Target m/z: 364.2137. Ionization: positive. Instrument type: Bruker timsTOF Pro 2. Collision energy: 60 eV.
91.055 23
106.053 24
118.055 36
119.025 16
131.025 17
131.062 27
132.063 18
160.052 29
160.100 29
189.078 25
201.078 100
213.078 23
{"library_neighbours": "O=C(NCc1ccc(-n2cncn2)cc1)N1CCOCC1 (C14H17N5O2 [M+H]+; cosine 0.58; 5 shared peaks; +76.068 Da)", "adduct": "[M+H]+", "neutral_mass": "363.2059", "formula": "C21H25N5O", "fragments": "213.078 C11H9N4O+, 201.078 C10H9N4O+, 189.078 C9H9N4O+, 160.100 C10H12N2+, 160.052 C8H6N3O+, 131.025 C7H3N2O+, 106.053 C6H6N2+, 91.055 C7H7+", "smiles": "Cc1noc(-c2cccnc2NCC(C2CC2)N(C)Cc2ccccc2)n1"}
